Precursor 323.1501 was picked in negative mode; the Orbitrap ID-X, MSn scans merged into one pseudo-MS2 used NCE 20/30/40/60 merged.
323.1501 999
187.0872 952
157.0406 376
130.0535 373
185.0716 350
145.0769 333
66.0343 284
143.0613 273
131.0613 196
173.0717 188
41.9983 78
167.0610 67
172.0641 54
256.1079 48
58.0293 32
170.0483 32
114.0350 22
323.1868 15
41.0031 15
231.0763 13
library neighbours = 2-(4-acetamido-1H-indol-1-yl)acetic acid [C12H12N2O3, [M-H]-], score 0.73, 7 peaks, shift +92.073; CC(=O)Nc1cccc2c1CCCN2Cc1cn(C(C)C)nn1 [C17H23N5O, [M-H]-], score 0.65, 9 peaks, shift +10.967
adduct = [M-H]-
neutral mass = 324.1586
formula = C18H20N4O2
fragments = 187.0872 C11H11N2O-; 185.0716 C11H9N2O-; 157.0406 C9H5N2O-; 145.0769 C9H9N2-; 143.0613 C9H7N2-; 131.0613 C8H7N2-; 130.0535 C8H6N2-; 66.0343 C4H4N-
smiles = C(Cn1cccc1)NC(=O)Cn1ccc2c(NC(C)=O)cccc21
